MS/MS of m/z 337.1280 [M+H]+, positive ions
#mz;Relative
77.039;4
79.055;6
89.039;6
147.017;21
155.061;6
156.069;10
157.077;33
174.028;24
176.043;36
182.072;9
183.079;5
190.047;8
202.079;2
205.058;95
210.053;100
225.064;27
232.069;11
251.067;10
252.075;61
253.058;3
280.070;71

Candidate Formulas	C13H24F4OS2 (+0.8 ppm), C12H21ClN4O5 (+2.0 ppm), C16H15F3N4O (+2.8 ppm), C12H21ClF4N2O2 (-6.1 ppm); 68 CHNOPSFCl formulas within 10 ppm
Formula	C16H15F3N4O
Precursor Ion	C16H16F3N4O+
Smiles	O=C(NC1CC1)c1cccc(CNc2nccc(C(F)(F)F)n2)c1
Instrument	Bruker timsTOF Pro 2
Collision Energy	40 eV
Ccs	170.5
